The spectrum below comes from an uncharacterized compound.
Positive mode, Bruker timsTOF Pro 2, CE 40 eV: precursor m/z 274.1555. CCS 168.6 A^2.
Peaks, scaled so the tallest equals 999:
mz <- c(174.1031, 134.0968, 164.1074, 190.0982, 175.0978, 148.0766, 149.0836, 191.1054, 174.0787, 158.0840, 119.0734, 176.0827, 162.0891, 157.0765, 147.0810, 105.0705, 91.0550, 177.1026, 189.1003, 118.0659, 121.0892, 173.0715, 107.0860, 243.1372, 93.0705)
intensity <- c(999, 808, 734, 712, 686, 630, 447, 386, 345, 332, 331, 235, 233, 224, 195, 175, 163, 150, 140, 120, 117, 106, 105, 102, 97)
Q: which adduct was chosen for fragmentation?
[M+H]+
What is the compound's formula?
C15H19N3O2
Functional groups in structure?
methoxy; aniline nitrogen; benzene ring
Suggested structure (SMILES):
COc1c(C)ccc(NCc2noc(C3CC3)n2)c1C
Compound:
N-[(5-cyclopropyl-1,2,4-oxadiazol-3-yl)methyl]-3-methoxy-2,4-dimethylaniline
